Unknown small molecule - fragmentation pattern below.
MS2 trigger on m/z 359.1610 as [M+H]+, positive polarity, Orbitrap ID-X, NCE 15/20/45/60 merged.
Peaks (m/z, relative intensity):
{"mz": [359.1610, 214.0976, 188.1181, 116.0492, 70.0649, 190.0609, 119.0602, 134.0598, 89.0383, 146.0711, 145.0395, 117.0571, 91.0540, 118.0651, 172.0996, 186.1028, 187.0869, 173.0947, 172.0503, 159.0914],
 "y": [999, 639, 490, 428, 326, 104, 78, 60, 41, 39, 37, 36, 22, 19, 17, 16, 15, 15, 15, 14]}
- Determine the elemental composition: C20H18N6O
- Elucidated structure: Cc1ncn(-c2ccc(NC(=O)c3cc(-c4ccccn4)n[nH]3)cc2)c1C
